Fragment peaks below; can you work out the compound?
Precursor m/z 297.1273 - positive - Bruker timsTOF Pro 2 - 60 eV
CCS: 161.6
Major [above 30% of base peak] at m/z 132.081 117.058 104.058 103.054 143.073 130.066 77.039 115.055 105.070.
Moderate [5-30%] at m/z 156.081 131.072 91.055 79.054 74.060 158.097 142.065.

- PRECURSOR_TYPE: [M+H]+
- Parent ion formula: C14H21N2O3S+
- Dominant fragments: 132.081 C9H10N+, 117.058 C8H7N+, 103.054 C8H7+
- The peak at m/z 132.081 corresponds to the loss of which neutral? C5H11NO3S
- Which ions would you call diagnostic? 91.055 = benzyl/tropylium; 77.039 = phenyl
- Neutral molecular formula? C14H20N2O3S
- Total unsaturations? 6
- Groups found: amide; aniline nitrogen; sulfonamide; benzene ring
- Propose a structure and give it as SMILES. CC(=O)N(C)C(C)c1cccc(N2CCCS2(=O)=O)c1
